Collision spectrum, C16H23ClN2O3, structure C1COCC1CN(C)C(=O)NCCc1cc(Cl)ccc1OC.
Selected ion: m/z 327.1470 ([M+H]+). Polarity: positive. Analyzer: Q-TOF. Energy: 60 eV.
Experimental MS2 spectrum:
> 67.054/97 <C5H7+>
> 77.039/411 <C6H5+>
> 83.049/530 <C5H7O+>
> 90.046/41 <C7H6+>
> 91.055/233 <C7H7+>
> 98.097/39 <C6H12N+>
> 102.047/75 <C8H6+>
> 103.055/1000 <C8H7+>
> 105.070/50 <C8H9+>
> 116.108/163 <C6H14NO+>
> 118.041/89
> 119.050/205 <C8H7O+>
> 133.065/112 <C9H9O+>
> 134.073/353
> 139.033/60 <C8H8Cl+>
> 153.011/49 <C8H6ClO+>
> 154.019/594 <C8H7ClO+>
> 169.042/172 <C9H10ClO+>
Ion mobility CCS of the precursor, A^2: 171.9
